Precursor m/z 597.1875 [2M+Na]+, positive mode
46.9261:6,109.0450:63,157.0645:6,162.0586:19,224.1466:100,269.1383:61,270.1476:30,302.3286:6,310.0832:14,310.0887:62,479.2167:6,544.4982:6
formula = C13H18FNO3S
fragments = 162.0586 C6H12NO2S+; 109.0450 C7H6F+
diagnostic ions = 109.0450 = fluorobenzyl
smiles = O=S(=O)(Cc1cccc(F)c1)N1CCCC(CO)C1
instrument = Bruker timsTOF Pro 2
collision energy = 60 eV
ccs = 229.2
